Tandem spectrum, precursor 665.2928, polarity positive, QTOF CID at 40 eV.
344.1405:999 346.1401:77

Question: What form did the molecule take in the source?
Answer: [2M+Na]+
Question: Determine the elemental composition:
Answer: C16H23N3O2S
Question: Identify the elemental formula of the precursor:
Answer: C32H46N6NaO4S2+
